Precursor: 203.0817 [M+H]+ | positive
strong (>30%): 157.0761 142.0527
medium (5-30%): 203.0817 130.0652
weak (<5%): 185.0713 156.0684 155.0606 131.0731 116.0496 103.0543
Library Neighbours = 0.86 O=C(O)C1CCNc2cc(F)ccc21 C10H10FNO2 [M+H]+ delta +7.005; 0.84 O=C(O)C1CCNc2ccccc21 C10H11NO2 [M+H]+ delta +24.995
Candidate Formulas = C11H10N2O2 (+1.0 ppm), C6H13F3N2S (-3.6 ppm), C8H14ClF3 (+4.0 ppm), C8H11FN2O3 (-4.7 ppm)
Formula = C11H10N2O2
Fragments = 157.0761 C10H9N2+; 156.0684 C10H8N2+; 142.0527 C9H6N2+
Name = 1-methyl-4-phenyl-1H-Imidazole-2-carboxylic acid
Smiles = OC(=O)c1nc(-c2ccccc2)cn1C
Instrument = Orbitrap ID-X
Collision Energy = NCE 45
